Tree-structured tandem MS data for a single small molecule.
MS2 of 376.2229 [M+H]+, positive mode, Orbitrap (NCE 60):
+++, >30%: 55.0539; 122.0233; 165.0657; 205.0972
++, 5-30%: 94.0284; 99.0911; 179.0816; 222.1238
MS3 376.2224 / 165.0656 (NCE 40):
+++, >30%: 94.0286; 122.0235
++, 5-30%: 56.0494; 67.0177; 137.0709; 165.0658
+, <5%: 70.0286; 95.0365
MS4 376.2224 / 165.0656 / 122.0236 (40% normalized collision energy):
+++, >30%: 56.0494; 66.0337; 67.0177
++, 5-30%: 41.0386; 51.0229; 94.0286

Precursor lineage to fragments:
C20H30N3O4+, minus C12H21NO2 gives C8H9N2O2+, minus C2H5N gives C6H4NO2+
- what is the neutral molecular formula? C20H29N3O4
- Give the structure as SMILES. CC1CN(C(=O)OC(C)(C)C)CCN1C(=O)c1ccnc(OCC2CC2)c1
